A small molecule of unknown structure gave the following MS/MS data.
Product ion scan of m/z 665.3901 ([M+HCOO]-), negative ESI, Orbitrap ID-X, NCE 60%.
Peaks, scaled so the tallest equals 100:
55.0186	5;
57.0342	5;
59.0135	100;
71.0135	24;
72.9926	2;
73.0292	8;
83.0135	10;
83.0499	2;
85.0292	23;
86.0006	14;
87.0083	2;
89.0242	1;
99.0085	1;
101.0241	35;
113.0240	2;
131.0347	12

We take [M+HCOO]-, so the intact neutral weighs 665.3901 - 44.9982 = 620.3919 Da.
136 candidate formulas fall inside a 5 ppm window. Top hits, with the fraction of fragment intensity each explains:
C30H57ClN4O7 +0.5 ppm, 100%
C33H58F2O6S -0.5 ppm, 100%
C29H49FN10O4 -0.5 ppm, 100%
C35H56O9 -0.9 ppm, 100%
C32H48N10O3 +1.3 ppm, 100%
Coverage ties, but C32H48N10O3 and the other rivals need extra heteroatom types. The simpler C35H56O9 is right (-0.9 ppm; RDBE 8).
Top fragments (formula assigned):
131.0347 C5H7O4-, loss of C31H50O7
101.0241 C4H5O3-, loss of C32H52O8
86.0006 C3H2O3-, loss of C33H55O8
85.0292 C4H5O2-, loss of C32H52O9
83.0135 C4H3O2-, loss of C32H54O9
71.0135 C3H3O2-, loss of C33H54O9
59.0135 C2H3O2-, loss of C34H54O9; acetate or sugar cross-ring ion
What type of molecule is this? Lipids and lipid-like molecules > Steroids and steroid derivatives > Steroidal glycosides
The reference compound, CC(=CCCC(C)C1CC(O)C2(C)C3CCC4C(C)(C)C(OC5OCC(O)C(O)C5O)CCC45CC35CC(O)C12C)C(=O)O, has the formula C35H56O9.
